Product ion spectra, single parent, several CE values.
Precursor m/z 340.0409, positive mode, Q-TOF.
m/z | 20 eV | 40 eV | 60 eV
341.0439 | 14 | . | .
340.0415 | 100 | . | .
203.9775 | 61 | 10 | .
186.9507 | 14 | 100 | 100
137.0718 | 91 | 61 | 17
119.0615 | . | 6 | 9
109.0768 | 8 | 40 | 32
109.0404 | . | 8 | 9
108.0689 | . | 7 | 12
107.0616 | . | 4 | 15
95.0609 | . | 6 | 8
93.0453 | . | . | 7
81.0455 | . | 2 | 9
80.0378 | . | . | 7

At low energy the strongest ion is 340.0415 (C12H15BrN5O2+), but at high energy 186.9507 (C5H4BrN2O+) outgrows it.
1. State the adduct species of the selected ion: [M+H]+
2. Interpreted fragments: 203.9775 C5H7BrN3O+, 186.9507 C5H4BrN2O+, 137.0718 C7H9N2O+, 109.0768 C6H9N2+, 108.0689 C6H8N2+, 107.0616 C6H7N2+
3. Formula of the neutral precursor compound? C12H14BrN5O2
4. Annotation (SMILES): Cn1cc(Br)c(C(=O)NC2(c3ncc[nH]3)CCOC2)n1
